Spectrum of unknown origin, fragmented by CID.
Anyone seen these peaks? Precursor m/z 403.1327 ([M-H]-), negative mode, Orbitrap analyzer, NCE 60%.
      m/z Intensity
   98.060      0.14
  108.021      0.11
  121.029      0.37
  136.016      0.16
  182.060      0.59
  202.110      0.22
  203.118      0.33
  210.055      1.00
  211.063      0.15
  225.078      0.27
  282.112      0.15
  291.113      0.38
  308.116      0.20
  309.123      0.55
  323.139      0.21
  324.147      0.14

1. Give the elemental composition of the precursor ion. C20H23N2O5S-
2. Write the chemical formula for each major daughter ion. 203.118 C12H15N2O-, 121.029 C7H5O2-, 98.060 C5H8NO-
3. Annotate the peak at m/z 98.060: C5H8NO-
4. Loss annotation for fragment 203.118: C8H8O4S
5. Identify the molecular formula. C20H24N2O5S
6. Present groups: lactam, methoxy, aniline nitrogen, sulfonamide, benzene ring
7. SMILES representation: COc1ccc(S(=O)(=O)Nc2ccc(C)c(N3CCCCC3=O)c2)c(OC)c1
